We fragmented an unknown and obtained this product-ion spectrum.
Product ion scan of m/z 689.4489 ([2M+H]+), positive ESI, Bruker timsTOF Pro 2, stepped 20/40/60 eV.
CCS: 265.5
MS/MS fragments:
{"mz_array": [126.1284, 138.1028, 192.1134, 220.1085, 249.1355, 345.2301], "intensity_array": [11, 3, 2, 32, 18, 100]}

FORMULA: C19H28N4O2
SMILES: Cc1c(C2CC2)n[nH]c1NC(=O)C1CC(=O)N(C2CCCCCC2)C1
